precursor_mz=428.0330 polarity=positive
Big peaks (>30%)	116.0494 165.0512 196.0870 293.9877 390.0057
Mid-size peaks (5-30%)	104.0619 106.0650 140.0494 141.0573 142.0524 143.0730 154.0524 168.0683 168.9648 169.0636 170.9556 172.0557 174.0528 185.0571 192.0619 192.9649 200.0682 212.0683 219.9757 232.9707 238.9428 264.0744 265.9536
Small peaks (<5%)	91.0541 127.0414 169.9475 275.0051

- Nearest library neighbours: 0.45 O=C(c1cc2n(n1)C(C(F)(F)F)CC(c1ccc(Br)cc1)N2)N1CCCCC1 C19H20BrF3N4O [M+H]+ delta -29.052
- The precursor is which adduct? [M+H]+
- Based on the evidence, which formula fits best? C16H13BrF3N5O
- Identify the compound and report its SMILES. N#CCNC(=O)c1nn2c(c1Br)NC(c1ccccc1)CC2C(F)(F)F
- Name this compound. 3-bromo-N-(cyanomethyl)-5-phenyl-7-(trifluoromethyl)-4,5,6,7-tetrahydropyrazolo[1,5-a]pyrimidine-2-carboxamide
- Which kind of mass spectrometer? Orbitrap ID-X
- Collision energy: NCE 60%
